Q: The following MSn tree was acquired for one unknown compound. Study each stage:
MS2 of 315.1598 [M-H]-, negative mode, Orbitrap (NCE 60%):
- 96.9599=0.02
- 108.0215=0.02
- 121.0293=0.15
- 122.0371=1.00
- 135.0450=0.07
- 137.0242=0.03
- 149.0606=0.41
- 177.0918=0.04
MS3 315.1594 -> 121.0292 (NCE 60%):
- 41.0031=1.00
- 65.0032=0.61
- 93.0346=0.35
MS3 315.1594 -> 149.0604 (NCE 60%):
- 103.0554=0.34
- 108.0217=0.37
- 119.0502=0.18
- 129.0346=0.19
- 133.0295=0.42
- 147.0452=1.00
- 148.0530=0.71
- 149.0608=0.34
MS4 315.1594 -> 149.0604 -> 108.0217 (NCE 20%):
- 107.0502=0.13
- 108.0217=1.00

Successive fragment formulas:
C19H23O4- -(C12H18O2)-> C7H5O2-
C19H23O4- -(C10H14O2)-> C9H9O2- -(C3H5)-> C6H4O2-
Which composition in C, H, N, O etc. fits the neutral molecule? C19H24O4. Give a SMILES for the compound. O(C)c1cc(CC(C)C(C)Cc2ccc(O)c(O)c2)ccc1O. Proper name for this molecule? Heminordihydroguaiaretic acid.
